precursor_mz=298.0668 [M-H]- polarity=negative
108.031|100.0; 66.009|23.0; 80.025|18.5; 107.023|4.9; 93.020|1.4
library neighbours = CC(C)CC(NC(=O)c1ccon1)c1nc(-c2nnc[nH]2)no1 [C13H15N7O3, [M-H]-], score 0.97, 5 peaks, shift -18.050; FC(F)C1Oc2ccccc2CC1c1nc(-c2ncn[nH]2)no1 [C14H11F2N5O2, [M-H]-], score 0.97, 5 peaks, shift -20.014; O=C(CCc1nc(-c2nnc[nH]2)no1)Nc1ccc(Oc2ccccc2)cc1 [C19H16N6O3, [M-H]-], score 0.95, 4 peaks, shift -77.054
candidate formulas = C10H8F3N7O (-0.6 ppm), C15H13N3O2S (+4.1 ppm), C7H18ClN7S2 (-4.3 ppm); 24 CHNOPSFCl formulas within 5 ppm
formula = C10H8F3N7O
precursor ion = C10H7F3N7O-
fragments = 108.031 C3H2N5-, 107.023 C3HN5-, 66.009 C2N3-
smiles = FC(F)(F)Cn1ccc(Cc2nc(-c3ncn[nH]3)no2)n1
instrument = Orbitrap ID-X
collision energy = NCE 60
